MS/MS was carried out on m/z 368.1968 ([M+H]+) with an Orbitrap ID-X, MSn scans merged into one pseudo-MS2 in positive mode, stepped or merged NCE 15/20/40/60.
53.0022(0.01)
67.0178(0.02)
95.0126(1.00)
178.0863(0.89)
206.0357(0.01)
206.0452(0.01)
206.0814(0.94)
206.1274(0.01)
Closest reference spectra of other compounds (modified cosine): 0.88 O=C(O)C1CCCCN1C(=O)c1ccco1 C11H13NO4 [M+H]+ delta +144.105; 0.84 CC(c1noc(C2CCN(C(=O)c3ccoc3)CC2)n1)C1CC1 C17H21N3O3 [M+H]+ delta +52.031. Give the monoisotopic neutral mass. 367.1896. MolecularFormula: C21H25N3O3. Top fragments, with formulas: 206.0814 C11H12NO3+, 178.0863 C10H12NO2+, 95.0126 C5H3O2+. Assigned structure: CN1CCN(C(=O)C2CCCCN2C(=O)c2ccco2)Cc2ccccc21.
